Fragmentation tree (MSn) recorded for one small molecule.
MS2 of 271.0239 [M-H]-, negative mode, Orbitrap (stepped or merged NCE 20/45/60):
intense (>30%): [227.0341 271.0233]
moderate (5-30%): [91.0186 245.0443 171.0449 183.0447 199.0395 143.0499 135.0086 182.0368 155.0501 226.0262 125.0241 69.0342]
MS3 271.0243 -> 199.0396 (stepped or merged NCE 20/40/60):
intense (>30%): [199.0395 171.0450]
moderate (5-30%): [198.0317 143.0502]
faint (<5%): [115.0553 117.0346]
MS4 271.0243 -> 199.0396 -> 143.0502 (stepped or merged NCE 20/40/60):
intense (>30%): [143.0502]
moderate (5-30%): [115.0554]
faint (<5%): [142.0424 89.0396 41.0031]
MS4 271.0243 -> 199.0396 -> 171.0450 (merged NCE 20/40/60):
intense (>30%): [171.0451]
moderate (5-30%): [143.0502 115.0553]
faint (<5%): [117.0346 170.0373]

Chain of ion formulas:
C14H7O6- -(C2O3)-> C12H7O3- -(C2O2)-> C10H7O-
C14H7O6- -(C2O3)-> C12H7O3- -(CO)-> C11H7O2-
{"formula": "C14H8O6", "class": "Benzopyrans / 1-benzopyrans", "smiles": "O=C(O)c1cc(O)c2c(=O)c3cc(O)ccc3oc2c1"}
